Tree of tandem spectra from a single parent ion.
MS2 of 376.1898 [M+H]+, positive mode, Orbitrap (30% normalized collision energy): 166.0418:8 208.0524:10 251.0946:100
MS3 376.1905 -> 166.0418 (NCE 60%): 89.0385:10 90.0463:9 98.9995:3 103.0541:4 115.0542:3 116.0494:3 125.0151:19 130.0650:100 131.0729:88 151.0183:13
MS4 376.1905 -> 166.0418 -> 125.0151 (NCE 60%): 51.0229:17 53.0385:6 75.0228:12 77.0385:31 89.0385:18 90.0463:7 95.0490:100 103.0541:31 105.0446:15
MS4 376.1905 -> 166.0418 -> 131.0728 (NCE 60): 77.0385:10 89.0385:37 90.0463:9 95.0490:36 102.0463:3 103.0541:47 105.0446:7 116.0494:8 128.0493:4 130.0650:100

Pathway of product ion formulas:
C19H27ClN5O+ -(C10H18N4O)-> C9H9ClN+ -(C2H3N)-> C7H6Cl+
C19H27ClN5O+ -(C10H18N4O)-> C9H9ClN+ -(Cl)-> C9H9N+
Which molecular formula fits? C19H26ClN5O
Structure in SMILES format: CC(C)Cn1ncnc1CN1CC(CC(=O)N(C)C)c2cc(Cl)ccc21
